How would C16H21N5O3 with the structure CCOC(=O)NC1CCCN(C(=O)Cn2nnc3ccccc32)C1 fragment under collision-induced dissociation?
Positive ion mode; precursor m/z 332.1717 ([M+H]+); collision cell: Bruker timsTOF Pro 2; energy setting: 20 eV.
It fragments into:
82.065	0.05 C5H8N+
84.081	0.30 C5H10N+
122.061	0.06 C7H8NO+
125.071	0.05 C6H9N2O+
125.084	0.14
127.088	0.09 C6H11N2O+
132.045	0.09
139.087	0.11 C7H11N2O+
167.082	0.08 C8H11N2O2+
171.114	0.32 C8H15N2O2+
185.092	0.24 C8H13N2O3+
185.129	0.28 C9H17N2O2+
211.108	0.06 C10H15N2O3+
213.124	1.00 C10H17N2O3+
215.119	0.11
258.124	0.32
276.134	0.09
286.129	0.11 C14H16N5O2+
304.166	0.61
332.172	0.16 C16H22N5O3+
